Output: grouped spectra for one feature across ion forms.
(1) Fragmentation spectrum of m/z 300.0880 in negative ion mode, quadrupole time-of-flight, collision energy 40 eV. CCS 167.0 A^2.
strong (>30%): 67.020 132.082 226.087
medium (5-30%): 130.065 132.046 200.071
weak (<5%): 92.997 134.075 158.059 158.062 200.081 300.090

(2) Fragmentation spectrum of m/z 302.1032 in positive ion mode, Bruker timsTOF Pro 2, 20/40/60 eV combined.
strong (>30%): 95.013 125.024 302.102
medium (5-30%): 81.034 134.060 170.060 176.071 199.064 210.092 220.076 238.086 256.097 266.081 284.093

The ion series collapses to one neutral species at 301.0953 from 300.0880 as [M-H]-, 301.0959 from 302.1032 as [M+H]+.
1. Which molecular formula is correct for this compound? C16H15NO5
2. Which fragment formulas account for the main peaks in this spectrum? from the [M+H]+ precursor, 284.093 C16H14NO4+, 256.097 C15H14NO3+, 238.086 C15H12NO2+, 125.024 C6H5O3+, 95.013 C5H3O2+
3. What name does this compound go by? rac-(1R,2R)-2-{4-[5-(hydroxymethyl)furan-3-amido]phenyl}cyclopropane-1-carboxylic acid
4. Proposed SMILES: O=C(Nc1ccc(C2CC2C(=O)O)cc1)c1coc(CO)c1
